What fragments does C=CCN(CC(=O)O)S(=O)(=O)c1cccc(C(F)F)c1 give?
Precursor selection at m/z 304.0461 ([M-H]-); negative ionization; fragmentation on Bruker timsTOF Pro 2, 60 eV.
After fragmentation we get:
87.0244 56 C7H3-
107.0310 100
127.0367 53 C7H5F2-
